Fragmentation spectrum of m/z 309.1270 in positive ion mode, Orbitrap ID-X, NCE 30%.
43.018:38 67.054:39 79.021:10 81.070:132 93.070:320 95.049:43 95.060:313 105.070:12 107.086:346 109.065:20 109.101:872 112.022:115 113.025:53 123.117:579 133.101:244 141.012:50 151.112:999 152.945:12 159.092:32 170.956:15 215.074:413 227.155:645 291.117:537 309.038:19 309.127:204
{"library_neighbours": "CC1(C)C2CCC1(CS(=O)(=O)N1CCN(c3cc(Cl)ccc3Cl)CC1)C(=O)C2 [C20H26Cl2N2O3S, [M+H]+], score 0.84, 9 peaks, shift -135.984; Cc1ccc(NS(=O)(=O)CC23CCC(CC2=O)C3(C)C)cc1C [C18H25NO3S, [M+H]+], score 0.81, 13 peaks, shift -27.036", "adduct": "[M+H]+", "formula": "C15H20N2O3S", "fragments": "291.117 C15H19N2O2S+, 215.074 C10H15O3S+, 151.112 C10H15O+, 123.117 C9H15+, 109.101 C8H13+, 107.086 C8H11+, 95.060 C5H7N2+, 93.070 C7H9+", "rdbe": "7", "groups": "ketone, sulfonamide, pyridine", "smiles": "C1CC2(CS(=O)(=O)Nc3ccccn3)C(=O)CC1C2(C)C"}
